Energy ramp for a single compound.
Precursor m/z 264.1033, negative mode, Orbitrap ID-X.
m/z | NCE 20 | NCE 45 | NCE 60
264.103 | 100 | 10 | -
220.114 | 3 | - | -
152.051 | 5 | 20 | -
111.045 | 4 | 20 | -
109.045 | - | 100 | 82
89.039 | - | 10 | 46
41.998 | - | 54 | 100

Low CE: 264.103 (C14H15FNO3-) most intense. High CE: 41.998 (CNO-) most intense.
ADDUCT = [M-H]-
FORMULA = C14H16FNO3
SMILES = C1CC(NC(=O)c2cc(F)ccc2C)CC1C(=O)O
